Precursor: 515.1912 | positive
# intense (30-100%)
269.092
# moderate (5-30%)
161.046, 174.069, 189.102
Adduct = [2M+Na]+
Formula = C13H14N2O3
Fragments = 189.102 C11H13N2O+
Rdbe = 8
Name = 3-{[4-(cyanomethyl)phenyl]formamido}butanoic acid
Smiles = CC(CC(=O)O)NC(=O)c1ccc(CC#N)cc1
Instrument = Bruker timsTOF Pro 2
Collision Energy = 20/40/60 eV combined
Ccs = 218.3
